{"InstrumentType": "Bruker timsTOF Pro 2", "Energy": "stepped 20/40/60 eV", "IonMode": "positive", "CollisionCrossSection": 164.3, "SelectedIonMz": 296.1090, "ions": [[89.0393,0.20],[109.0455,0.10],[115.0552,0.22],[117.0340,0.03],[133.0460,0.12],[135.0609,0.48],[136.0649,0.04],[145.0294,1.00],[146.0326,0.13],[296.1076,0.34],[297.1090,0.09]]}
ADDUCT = [M+H-H2O]+
CANDIDATE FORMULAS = C13H19F4NOS (-0.2 ppm), C10H23N3O4S2 (-2.3 ppm), C18H16FNO3 (+2.8 ppm), C10H20FN3O5S (+4.8 ppm), C21H15NO2 (+6.4 ppm); 42 CHNOPSFCl formulas within 10 ppm
FORMULA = C18H16FNO3
PRECURSOR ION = C18H15FNO2+
FRAGMENTS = 145.0294 C9H5O2+, 135.0609 C9H8F+, 133.0460 C9H6F+, 117.0340 C8H5O+, 109.0455 C7H6F+
RDBE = 11
SMILES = O=C(NCC(CO)c1ccc(F)cc1)c1coc2ccccc12
